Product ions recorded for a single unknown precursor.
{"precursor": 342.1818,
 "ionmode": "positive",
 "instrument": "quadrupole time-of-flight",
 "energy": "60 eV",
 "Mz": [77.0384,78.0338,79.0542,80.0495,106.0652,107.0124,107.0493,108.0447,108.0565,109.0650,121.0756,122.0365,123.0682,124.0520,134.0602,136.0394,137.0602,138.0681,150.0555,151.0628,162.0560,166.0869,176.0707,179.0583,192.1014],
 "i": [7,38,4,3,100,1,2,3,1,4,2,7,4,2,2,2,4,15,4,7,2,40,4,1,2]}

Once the [M+H]+ adduct is accounted for, M = 342.1818 - 1.0073 = 341.1745 Da.
Within 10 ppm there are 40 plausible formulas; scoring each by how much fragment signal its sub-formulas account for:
C12H23N9OS -0.3 ppm, 100%
C16H24FN3O4 -1.6 ppm, 100%
C19H23N3O3 +1.7 ppm, 100%
C14H24ClN7O +4.2 ppm, 100%
Fragment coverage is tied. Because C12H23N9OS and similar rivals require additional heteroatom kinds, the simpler C19H23N3O3 is chosen (+1.7 ppm; RDBE 10).
The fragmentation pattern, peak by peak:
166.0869 C9H12NO2+, loss of C10H12N2O
151.0628 C8H9NO2+, loss of C11H15N2O
106.0652 C7H8N+, loss of C12H16N2O3
78.0338 C5H4N+, loss of C14H20N2O3
77.0384 C6H5+, loss of C13H19N3O3; phenyl
Substructures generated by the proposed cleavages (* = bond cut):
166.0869 *CN(*)c1cc(OC)cc(OC)c1
151.0628 *N(*)c1cc(OC)cc(OC)c1
106.0652 *C(C)c1ccccn1
78.0338 *c1ccccn1
The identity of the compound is COc1cc(OC)cc(N2CCC(NC(C)c3ccccn3)C2=O)c1, formula C19H23N3O3.
